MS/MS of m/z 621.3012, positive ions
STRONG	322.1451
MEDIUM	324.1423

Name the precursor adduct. [2M+Na]+
Which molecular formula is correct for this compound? C15H25NO3S
MS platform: Bruker timsTOF Pro 2
Collision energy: 20 eV
CCS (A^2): 262.9
